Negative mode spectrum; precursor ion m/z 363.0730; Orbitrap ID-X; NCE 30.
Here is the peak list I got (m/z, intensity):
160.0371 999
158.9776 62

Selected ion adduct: [M+Cl]-. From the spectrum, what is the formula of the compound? C15H15F3N2O3. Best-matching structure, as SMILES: O=C(NCCC(O)c1ccco1)Nc1ccc(C(F)(F)F)cc1.
